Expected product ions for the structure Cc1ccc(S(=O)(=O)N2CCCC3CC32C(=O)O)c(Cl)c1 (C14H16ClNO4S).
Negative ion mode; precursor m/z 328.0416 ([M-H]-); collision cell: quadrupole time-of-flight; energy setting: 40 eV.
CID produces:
188.979 | 999 (C7H6ClO2S-)
63.962 | 792 (O2S-)
141.010 | 627
160.043 | 451 (C6H10NO2S-)
125.015 | 252 (C7H6Cl-)
184.114 | 115
282.036 | 110 (C13H13ClNO2S-)
140.028 | 62
187.966 | 56
230.009 | 48
98.932 | 38
205.027 | 25
